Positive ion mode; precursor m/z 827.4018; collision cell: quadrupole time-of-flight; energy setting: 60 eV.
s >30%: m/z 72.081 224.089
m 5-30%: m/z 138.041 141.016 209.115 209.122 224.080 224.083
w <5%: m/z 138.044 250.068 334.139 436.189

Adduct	[2M+H]+
Formula	C20H24FN7O2
Groups	urea, benzene ring, aryl fluoride
Smiles	CC(C)C(NC(=O)NC1CCC(c2ccc(F)cc2)C1)c1nc(-c2nnc[nH]2)no1
Name	3-[3-(4-fluorophenyl)cyclopentyl]-1-{2-methyl-1-[3-(4H-1,2,4-triazol-3-yl)-1,2,4-oxadiazol-5-yl]propyl}urea
